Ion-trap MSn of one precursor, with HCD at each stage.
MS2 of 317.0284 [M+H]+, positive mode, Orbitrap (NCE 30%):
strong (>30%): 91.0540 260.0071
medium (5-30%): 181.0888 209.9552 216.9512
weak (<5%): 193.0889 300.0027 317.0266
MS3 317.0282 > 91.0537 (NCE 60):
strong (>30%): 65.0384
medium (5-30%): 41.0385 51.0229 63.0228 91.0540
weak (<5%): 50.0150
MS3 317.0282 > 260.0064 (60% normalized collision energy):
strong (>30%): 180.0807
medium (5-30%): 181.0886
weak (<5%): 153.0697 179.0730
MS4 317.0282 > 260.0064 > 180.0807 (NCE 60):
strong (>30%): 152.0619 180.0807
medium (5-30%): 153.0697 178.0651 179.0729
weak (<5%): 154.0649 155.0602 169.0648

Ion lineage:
C15H14BrN2O+ -(C8H7BrN2O)-> C7H7+
C15H14BrN2O+ -(C2H3NO)-> C13H11BrN+ -(BrH)-> C13H10N+
Q: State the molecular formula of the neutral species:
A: C15H13BrN2O
Q: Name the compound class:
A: Amino acids, peptides, and analogues
Q: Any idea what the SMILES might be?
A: O=C1CNC(c2ccccc2)c2cc(Br)ccc2N1
